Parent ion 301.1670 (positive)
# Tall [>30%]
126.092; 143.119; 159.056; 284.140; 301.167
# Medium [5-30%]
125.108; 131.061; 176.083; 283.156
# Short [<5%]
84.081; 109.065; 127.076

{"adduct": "[M+H]+", "neutral_mass": "300.1586", "candidate_formulas": "C16H20N4O2 (+3.7 ppm), C12H25FO7 (+4.3 ppm), C12H26ClFN2O3 (-6.2 ppm), C13H24N4O2S (-7.6 ppm), C13H21F5N2 (-9.2 ppm); 25 CHNOPSFCl formulas within 10 ppm", "formula": "C16H20N4O2", "diagnostic_ions": "84.081 = tetrahydropyridinium (piperidine type)", "smiles": "C1(C)(C)NC(=O)CCC1NC(=O)Cc1ccc2cn[nH]c2c1", "instrument": "Bruker timsTOF Pro 2", "collision_energy": "20 eV"}
